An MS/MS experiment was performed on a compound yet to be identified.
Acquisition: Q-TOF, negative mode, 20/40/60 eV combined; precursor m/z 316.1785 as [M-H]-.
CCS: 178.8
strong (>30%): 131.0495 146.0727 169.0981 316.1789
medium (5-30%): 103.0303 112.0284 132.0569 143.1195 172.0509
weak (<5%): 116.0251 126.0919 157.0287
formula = C16H23N5O2
smiles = CNC(=O)C(CC(C)C)NC(=O)CN(C)c1ccc(C#N)cn1
